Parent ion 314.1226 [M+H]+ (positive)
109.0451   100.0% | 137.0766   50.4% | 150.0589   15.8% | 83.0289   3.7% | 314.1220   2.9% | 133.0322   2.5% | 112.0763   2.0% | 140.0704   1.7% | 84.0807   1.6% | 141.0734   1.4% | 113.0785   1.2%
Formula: C15H20FNO3S
Fragments: 150.0589 C5H12NO2S+, 137.0766 C9H10F+, 109.0451 C7H6F+
Rdbe: 6
Name: N-(1,1-dioxo-1lambda6-thian-4-yl)-2-(4-fluorophenyl)butanamide
Smiles: CCC(C(=O)NC1CCS(=O)(=O)CC1)c1ccc(F)cc1
Instrument: Bruker timsTOF Pro 2
Collision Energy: 20/40/60 eV combined
Ccs: 171.5
